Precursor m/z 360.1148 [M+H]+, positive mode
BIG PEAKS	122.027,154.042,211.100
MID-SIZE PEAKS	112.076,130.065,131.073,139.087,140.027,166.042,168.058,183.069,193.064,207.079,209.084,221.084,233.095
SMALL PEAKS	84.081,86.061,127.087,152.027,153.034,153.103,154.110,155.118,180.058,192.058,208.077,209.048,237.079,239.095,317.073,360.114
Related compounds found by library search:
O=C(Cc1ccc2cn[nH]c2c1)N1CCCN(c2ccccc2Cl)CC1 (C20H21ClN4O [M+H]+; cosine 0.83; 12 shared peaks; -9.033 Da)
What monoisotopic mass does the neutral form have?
359.1070
Possible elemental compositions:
C15H22ClN3O3S (+1.3 ppm), C14H24Cl2FNO4 (+2.5 ppm), C11H18ClN9OS (+8.8 ppm); 96 CHNOPSFCl formulas within 10 ppm
Proposed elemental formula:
C15H22ClN3O3S
Seeing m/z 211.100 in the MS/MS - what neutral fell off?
C4H7NO3S
Elucidated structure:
CC(NS(C)(=O)=O)C(=O)N1CCCN(c2ccccc2Cl)CC1
Instrument:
Bruker timsTOF Pro 2
Energy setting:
40 eV
CCS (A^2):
174.4
